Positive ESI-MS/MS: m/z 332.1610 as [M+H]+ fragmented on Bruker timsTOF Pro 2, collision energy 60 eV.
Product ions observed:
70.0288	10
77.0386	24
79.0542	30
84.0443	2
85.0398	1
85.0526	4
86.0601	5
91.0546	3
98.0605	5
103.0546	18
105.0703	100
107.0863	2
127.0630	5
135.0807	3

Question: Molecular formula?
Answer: C17H21N3O4
Question: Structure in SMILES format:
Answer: Cc1nnc(C2COCCN2C(=O)COc2c(C)cccc2C)o1
